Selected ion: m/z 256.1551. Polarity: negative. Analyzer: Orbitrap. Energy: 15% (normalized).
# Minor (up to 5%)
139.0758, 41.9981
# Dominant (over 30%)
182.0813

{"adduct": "[M-H]-", "neutral_mass": "257.1627", "candidate_formulas": "C13H23NO4 (-1.3 ppm), C14H24FNS (+4.0 ppm)", "formula": "C13H23NO4", "rdbe": "3", "smiles": "C1(CC(NC(=O)OC(C)(C)C)C(=O)O)CCCC1"}
